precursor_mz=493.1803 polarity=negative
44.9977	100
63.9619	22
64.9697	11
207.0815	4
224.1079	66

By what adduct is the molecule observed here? [M+HCOO]-. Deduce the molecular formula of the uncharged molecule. C26H28N2O3S. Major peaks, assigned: 224.1079 C15H14NO-, 64.9697 HO2S-, 63.9619 O2S-. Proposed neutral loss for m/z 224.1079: C12H15NO4S. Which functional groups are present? amide, sulfonamide, benzene ring. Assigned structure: O=C(CC(c1ccccc1)c1ccccc1)NCCS(=O)(=O)N1CCc2ccccc2C1. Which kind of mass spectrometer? Orbitrap ID-X. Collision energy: 60% (normalized).
